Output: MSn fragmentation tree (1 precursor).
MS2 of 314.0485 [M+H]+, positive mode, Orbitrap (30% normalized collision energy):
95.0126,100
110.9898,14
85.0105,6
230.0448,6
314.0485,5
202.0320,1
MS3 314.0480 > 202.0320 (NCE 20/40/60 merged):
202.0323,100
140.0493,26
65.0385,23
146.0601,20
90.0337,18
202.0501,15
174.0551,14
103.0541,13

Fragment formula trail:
C16H12NO4S+ -(C5H4O3)-> C11H8NOS+
What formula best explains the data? C16H11NO4S. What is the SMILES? O=C(Oc1cccc(NC(=O)c2cccs2)c1)c1ccco1.
